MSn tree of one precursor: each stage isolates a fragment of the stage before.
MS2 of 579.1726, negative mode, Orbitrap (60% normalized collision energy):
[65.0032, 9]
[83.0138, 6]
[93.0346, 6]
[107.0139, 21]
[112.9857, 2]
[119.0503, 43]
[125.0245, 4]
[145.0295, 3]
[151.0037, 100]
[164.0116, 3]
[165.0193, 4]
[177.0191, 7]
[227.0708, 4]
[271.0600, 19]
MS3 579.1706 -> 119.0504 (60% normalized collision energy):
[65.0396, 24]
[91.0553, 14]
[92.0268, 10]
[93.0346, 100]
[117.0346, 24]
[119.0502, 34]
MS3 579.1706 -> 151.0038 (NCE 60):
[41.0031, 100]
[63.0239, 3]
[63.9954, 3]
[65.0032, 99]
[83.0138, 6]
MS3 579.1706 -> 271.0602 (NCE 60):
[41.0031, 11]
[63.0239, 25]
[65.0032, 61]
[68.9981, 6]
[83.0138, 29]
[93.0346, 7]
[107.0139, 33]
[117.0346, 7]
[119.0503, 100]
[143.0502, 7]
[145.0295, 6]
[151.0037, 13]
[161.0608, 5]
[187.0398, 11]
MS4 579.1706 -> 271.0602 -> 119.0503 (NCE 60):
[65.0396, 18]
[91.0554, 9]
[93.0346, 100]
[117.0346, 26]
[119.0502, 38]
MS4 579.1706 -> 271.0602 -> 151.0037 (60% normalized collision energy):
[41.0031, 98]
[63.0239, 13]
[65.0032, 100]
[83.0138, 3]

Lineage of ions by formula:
C27H31O14- -(C19H24O13)-> C8H7O-
C27H31O14- -(C20H28O10)-> C7H3O4-
C27H31O14- -(C12H20O9)-> C15H11O5- -(C7H4O4)-> C8H7O-
C27H31O14- -(C12H20O9)-> C15H11O5- -(C8H8O)-> C7H3O4-
{"adduct": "[M-H]-", "formula": "C27H32O14", "class": "Phenylpropanoids and polyketides > Flavonoids > Flavonoid glycosides", "np_class": "Shikimates and Phenylpropanoids / Flavonoids / Flavanones", "smiles": "OC1C(C)OC(OCC2OC(Oc3cc(O)c4c(c3)OC(c3ccc(O)cc3)CC4=O)C(O)C(O)C2O)C(O)C1O", "name": "Naringenin-7-O-rutinoside", "main_family": "Rutaceae"}
